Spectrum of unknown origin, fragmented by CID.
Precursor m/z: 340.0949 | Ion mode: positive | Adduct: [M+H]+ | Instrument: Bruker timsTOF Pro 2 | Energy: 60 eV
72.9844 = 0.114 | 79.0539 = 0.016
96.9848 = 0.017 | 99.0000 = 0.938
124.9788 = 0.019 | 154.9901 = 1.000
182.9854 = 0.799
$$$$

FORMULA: C16H18ClNO5
SMILES: O=C(O)CCC1CCCCN1C(=O)c1cc(Cl)c2c(c1)OCO2
